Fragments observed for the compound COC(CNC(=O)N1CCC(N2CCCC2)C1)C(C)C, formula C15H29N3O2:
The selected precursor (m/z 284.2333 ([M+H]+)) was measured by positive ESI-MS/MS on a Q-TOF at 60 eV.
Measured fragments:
139.087 100 C7H11N2O+
84.082 39 C5H10N+
96.081 31 C6H10N+
124.113 30 C8H14N+
70.066 22 C4H8N+
97.040 20 C4H5N2O+
82.066 15 C5H8N+
113.108 10 C6H13N2+
